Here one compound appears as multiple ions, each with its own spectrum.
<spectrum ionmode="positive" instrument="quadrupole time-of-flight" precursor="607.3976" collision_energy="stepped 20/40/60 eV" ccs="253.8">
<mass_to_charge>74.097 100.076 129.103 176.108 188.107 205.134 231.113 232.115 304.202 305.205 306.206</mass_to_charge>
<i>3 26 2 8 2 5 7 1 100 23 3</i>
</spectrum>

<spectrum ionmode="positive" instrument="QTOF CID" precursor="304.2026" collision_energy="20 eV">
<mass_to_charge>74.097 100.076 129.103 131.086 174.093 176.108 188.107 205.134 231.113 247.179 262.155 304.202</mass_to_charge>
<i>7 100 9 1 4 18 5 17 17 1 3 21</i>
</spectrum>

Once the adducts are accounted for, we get 303.1952 from 607.3976 as [2M+H]+; 303.1953 from 304.2026 as [M+H]+.
Which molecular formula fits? C17H25N3O2
Major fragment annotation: from the [M+H]+ precursor, 231.113 C13H15N2O2+, 205.134 C12H17N2O+, 176.108 C11H14NO+, 129.103 C6H13N2O+, 100.076 C5H10NO+
Canonical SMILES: CC(C)N(C)C(=O)NCC1CC(=O)N(C)C1c1ccccc1
